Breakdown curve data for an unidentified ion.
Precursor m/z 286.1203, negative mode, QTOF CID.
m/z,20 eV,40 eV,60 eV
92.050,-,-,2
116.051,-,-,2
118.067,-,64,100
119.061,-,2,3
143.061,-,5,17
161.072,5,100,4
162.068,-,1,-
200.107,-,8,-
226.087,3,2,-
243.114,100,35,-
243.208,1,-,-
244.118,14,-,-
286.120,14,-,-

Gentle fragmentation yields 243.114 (C14H15N2O2-) as the main ion, while stronger fragmentation makes 118.067 (C8H8N-) the main ion.
ADDUCT: [M-H]-
FRAGMENTS: 243.114 C14H15N2O2-; 161.072 C9H9N2O-; 143.061 C9H7N2-; 118.067 C8H8N-
FORMULA: C15H17N3O3
SMILES: CC1CC1C(=O)Nc1ccc(C2CC(=O)NC(=O)N2)cc1
NAME: N-[4-(2,6-dioxo-1,3-diazinan-4-yl)phenyl]-2-methylcyclopropane-1-carboxamide
